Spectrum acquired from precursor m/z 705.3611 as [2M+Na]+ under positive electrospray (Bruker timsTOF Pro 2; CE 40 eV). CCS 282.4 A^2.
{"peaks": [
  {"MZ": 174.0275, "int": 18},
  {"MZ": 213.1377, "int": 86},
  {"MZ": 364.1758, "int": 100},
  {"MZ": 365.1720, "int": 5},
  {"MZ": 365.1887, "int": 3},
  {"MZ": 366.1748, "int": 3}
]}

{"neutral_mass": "341.1852", "formula": "C18H23N5O2", "precursor_ion": "C36H46N10NaO4+", "fragments": "174.0275 C6H5N3NaO2+", "smiles": "CCC1CN(c2ccccc2)CCN1C(=O)Nc1cc(OC)ncn1"}
